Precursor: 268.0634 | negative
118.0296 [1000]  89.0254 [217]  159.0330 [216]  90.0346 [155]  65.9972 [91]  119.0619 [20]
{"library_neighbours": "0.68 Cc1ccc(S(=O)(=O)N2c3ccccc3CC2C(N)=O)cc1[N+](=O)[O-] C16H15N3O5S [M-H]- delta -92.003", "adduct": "[M-H]-", "candidate_formulas": "C9H13F2NO6 (-1.6 ppm), C16H7N5 (+2.0 ppm), C12H12FNO5 (+2.7 ppm), C10H14F3NO2S (+3.5 ppm), C7H15N3O6S (+9.4 ppm); 23 CHNOPSFCl formulas within 10 ppm", "formula": "C12H12FNO5", "precursor_ion": "C12H11FNO5-", "groups": "carboxylic acid, amide, benzene ring, aryl fluoride", "smiles": "O=C(O)c1ccc(NC(=O)C2COCCO2)c(F)c1", "name": "4-(1,4-dioxane-2-amido)-3-fluorobenzoic acid", "instrument": "Bruker timsTOF Pro 2", "collision_energy": "60 eV", "ccs": "265.2"}
